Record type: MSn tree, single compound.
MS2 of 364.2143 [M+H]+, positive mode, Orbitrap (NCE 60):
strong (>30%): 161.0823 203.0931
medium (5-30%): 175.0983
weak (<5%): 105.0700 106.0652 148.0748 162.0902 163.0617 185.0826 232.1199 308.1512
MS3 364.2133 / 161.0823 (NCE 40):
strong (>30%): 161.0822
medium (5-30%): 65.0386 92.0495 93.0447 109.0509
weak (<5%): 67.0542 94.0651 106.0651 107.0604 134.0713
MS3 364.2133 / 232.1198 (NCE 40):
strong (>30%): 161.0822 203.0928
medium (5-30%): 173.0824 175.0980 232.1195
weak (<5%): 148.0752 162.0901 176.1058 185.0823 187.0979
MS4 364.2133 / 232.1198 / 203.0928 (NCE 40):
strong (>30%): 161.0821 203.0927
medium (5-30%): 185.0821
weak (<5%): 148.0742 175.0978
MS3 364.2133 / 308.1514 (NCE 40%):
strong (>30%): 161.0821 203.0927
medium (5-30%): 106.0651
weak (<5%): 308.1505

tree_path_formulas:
C21H26N5O+, minus C13H17NO gives C8H9N4+
C21H26N5O+, minus C10H12 gives C11H14N5O+, minus CH3N gives C10H11N4O+
C21H26N5O+, minus C4H8 gives C17H18N5O+
{"formula": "C21H25N5O", "smiles": "Cc1nc2ncnn2c(C)c1CCC(=O)N1CC(C)(C)C1c1ccccc1"}
